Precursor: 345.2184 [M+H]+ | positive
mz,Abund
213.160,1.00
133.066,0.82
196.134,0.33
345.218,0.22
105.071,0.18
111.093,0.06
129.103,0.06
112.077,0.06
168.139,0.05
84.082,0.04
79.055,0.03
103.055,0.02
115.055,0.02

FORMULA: C20H28N2O3
RDBE: 8
SMILES: CC(C)(C)C(=O)N1CCCC(C(=O)NC2CCc3c(O)cccc32)C1
INSTRUMENT: Bruker timsTOF Pro 2
COLLISION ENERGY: stepped 20/40/60 eV
CCS: 188.5
